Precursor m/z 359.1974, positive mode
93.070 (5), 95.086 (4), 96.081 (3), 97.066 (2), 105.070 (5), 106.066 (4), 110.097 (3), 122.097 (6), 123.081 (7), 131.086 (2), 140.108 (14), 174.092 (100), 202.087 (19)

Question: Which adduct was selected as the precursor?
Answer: [M+H]+
Question: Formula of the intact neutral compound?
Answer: C20H26N2O4
Question: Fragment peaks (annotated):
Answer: 202.087 C12H12NO2+, 174.092 C11H12NO+, 140.108 C8H14NO+, 123.081 C8H11O+, 122.097 C8H12N+, 105.070 C8H9+, 95.086 C7H11+, 93.070 C7H9+
Question: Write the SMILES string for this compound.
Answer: O=C(Cc1ccc(N2CCCC2=O)cc1)NC1CC(O)C12CCOCC2
Question: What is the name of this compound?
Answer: N-[(1R,3R)-3-hydroxy-7-oxaspiro[3.5]nonan-1-yl]-2-[4-(2-oxopyrrolidin-1-yl)phenyl]acetamide
Question: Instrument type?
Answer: Bruker timsTOF Pro 2
Question: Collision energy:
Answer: 40 eV
Question: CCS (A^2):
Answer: 180.0
